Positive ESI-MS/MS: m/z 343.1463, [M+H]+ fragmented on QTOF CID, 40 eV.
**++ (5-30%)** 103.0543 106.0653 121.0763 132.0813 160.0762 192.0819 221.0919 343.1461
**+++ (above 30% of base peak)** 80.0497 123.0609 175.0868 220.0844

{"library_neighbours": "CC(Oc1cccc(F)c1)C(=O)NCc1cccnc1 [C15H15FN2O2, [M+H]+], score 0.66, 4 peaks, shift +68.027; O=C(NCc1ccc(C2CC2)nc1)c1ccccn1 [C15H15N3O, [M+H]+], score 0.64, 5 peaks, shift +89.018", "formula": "C19H19FN2O3", "precursor_ion": "C19H20FN2O3+", "smiles": "O=C(O)C1CCC(=O)N(CCc2ccc(F)cc2)C1c1ccncc1", "name": "1-[2-(4-fluorophenyl)ethyl]-6-oxo-2-(pyridin-4-yl)piperidine-3-carboxylic acid"}
